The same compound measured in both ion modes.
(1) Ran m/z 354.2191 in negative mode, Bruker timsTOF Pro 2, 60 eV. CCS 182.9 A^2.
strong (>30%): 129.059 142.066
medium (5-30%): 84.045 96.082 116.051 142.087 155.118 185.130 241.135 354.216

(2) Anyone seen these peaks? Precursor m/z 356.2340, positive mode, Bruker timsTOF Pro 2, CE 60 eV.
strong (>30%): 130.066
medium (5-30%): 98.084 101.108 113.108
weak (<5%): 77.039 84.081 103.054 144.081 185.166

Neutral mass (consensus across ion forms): 355.2264 from 354.2191 as [M-H]-, 355.2267 from 356.2340 as [M+H]+
Formula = C21H29N3O2
Fragments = from the [M-H]- precursor, 185.130 C9H17N2O2-, 155.118 C8H15N2O-, 142.066 C10H8N-, 129.059 C9H7N-, 116.051 C8H6N-
Smiles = CC1CN(C2CCOCC2)CCN1C(=O)CCc1ccc2[nH]ccc2c1
Name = 3-(1H-indol-5-yl)-1-[(2R)-2-methyl-4-(oxan-4-yl)piperazin-1-yl]propan-1-one
